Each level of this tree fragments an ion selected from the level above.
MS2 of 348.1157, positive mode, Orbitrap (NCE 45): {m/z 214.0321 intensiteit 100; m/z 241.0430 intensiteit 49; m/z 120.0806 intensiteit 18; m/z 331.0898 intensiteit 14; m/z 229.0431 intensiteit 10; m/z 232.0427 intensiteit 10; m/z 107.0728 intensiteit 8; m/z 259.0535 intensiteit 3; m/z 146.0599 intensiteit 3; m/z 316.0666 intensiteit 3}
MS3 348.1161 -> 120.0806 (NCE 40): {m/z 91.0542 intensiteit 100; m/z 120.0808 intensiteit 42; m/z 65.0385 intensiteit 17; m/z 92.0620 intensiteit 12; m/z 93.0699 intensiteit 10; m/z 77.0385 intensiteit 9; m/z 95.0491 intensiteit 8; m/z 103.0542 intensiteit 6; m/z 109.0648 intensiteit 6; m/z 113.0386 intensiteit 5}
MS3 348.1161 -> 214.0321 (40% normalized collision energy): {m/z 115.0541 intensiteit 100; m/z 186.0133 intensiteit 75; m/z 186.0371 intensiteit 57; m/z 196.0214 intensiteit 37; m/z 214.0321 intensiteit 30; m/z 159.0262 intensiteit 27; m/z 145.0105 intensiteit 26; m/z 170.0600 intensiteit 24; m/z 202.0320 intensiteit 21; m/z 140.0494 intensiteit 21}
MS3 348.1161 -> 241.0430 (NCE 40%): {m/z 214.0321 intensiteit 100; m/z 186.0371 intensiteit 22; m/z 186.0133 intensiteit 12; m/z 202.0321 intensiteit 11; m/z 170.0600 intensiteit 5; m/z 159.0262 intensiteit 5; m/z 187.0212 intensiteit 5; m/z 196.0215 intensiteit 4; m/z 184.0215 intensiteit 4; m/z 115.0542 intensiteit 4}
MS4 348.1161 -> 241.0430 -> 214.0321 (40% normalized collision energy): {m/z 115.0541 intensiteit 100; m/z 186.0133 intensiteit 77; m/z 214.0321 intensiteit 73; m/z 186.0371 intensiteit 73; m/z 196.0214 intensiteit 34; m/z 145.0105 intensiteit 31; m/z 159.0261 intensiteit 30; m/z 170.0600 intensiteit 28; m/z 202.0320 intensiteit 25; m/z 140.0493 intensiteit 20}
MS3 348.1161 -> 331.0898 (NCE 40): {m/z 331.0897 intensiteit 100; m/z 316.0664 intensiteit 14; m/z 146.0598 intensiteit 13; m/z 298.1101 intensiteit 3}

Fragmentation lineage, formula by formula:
C20H18N3OS+ -(C12H8N2OS)-> C8H10N+
C20H18N3OS+ -(C7H9N)-> C13H9N2OS+ -(CHN)-> C12H8NOS+
C20H18N3OS+ -(H3N)-> C20H15N2OS+
Question: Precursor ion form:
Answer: [M+H]+
Question: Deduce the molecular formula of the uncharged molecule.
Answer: C20H17N3OS
Question: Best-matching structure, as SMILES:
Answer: c1(-c2csc3nc(CNc4cccc(C)c4)[nH]c(=O)c23)ccccc1
Question: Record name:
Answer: 5-phenyl-2-(3-toluidinomethyl)thieno[2,3-d]pyrimidin-4(3H)-one
